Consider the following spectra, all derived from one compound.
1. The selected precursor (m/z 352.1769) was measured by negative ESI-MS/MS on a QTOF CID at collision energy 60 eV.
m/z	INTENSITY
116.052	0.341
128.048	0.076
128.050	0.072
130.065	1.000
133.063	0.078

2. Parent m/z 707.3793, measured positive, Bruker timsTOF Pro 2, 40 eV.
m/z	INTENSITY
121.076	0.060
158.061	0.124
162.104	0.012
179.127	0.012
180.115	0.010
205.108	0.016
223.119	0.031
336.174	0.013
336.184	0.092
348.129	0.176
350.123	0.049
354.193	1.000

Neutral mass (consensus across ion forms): 353.1842 from 352.1769 as [M-H]-; 353.1860 from 707.3793 as [2M+H]+
{"formula": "C19H23N5O2", "fragments": "from the [2M+H]+ precursor, 354.193 C19H24N5O2+, 336.184 C19H22N5O+, 223.119 C10H15N4O2+, 158.061 C10H8NO+, 121.076 C7H9N2+", "smiles": "n1(C)cnnc1C1CC(O)C(CNC(=O)c2cc3ccccc3n2C)C1"}
